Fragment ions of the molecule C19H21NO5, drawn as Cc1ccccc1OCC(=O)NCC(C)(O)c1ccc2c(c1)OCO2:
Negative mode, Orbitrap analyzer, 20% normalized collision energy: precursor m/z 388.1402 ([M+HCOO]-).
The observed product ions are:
44.998 100
75.008 65
107.050 5
342.135 47
